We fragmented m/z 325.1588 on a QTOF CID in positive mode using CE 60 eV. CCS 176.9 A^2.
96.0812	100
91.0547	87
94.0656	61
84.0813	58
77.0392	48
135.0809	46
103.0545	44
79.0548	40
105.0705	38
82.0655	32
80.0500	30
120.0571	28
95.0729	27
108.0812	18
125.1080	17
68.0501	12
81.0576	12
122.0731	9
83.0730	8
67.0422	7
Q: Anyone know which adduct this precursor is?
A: [M+H]+
Q: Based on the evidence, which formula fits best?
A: C16H24N2O3S
Q: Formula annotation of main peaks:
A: 135.0809 C9H11O+; 103.0545 C8H7+; 96.0812 C6H10N+; 94.0656 C6H8N+; 91.0547 C7H7+; 84.0813 C5H10N+; 79.0548 C6H7+; 77.0392 C6H5+
Q: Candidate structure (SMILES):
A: COc1c(C)cc(C)cc1S(=O)(=O)N1CCCC2CNCC21
